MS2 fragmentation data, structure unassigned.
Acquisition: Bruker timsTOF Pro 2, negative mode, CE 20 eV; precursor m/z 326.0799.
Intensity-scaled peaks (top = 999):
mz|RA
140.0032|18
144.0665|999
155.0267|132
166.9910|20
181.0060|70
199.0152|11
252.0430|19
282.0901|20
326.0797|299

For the [M-H]- case the neutral comes to 326.0799 + 1.0073 = 327.0872 Da.
Q: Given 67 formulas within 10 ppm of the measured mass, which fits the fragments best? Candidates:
C14H18NO6P 0.0 ppm, 98%
C15H18ClNO5 -0.5 ppm, 98%
C12H20F2NO3PS +0.7 ppm, 98%
C9H19ClN5O4P +2.6 ppm, 93%
C8H15ClFN7O4 +4.2 ppm, 97%
Peak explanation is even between C15H18ClNO5 and C14H18NO6P. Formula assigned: C15H18ClNO5 (-0.5 ppm, RDBE 7).
Product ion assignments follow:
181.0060 C9H6ClO2-, loss of C6H11NO3
155.0267 C8H8ClO-, loss of C7H9NO4
144.0665 C6H10NO3-, loss of C9H7ClO2
Explained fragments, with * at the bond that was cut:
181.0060 *C(=O)Cc1cc(Cl)ccc1OC
155.0267 *Cc1cc(Cl)ccc1OC
144.0665 *N1CCOC(CC(=O)O)C1
Assigned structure COc1ccc(Cl)cc1CC(=O)N1CCOC(CC(=O)O)C1; molecular formula C15H18ClNO5.
